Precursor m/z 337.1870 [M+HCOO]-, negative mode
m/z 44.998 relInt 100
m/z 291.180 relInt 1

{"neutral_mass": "292.1886", "formula": "C14H28O6", "precursor_ion": "C15H29O8-", "np_class": "Fatty acids / Fatty acyl glycosides", "smiles": "CCCCCCCCOC1OC(CO)C(O)C(O)C1O", "instrument": "Orbitrap ID-X", "collision_energy": "NCE 20"}
